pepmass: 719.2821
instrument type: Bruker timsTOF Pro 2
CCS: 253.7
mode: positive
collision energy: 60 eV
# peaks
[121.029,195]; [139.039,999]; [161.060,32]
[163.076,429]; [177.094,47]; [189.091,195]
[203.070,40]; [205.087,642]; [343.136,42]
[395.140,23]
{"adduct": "[2M+H]+", "formula": "C19H21NO6", "name": "5-{[3-(3,4-dihydro-2H-1,5-benzodioxepin-7-yl)propanamido]methyl}-2-methylfuran-3-carboxylic acid", "smiles": "Cc1oc(CNC(=O)CCc2ccc3c(c2)OCCCO3)cc1C(=O)O"}
